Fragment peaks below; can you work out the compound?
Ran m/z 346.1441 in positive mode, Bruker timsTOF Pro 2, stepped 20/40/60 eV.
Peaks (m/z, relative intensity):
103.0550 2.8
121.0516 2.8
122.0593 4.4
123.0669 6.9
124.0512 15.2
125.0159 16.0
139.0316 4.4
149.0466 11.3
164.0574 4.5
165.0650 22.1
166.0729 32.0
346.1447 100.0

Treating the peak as [M+H]+ leaves a neutral of 346.1441 - 1.0073 = 345.1368 Da.
Elemental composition C17H20ClN5O (+3.4 ppm, RDBE 10), picked from 64 formulas within 10 ppm.
Explaining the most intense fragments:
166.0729 C6H8N5O+, loss of C11H13Cl
165.0650 C6H7N5O+, loss of C11H14Cl
164.0574 C6H6N5O+, loss of C11H15Cl
149.0466 C6H5N4O+, loss of C11H16ClN
125.0159 C7H6Cl+, loss of C10H15N5O; chlorobenzyl
123.0669 C5H7N4+, loss of C12H14ClNO
For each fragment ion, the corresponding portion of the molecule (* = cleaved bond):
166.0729 *Nc1nc2c(cnn2C)c(=O)[nH]1
165.0650 *Nc1nc2c(cnn2C)c(=O)[nH]1
164.0574 *Nc1nc2c(cnn2C)c(=O)[nH]1
149.0466 *c1nc2c(cnn2C)c(=O)[nH]1
The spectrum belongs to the C17H20ClN5O compound Cn1ncc2c(=O)[nH]c(NCC(C)(C)Cc3cccc(Cl)c3)nc21.
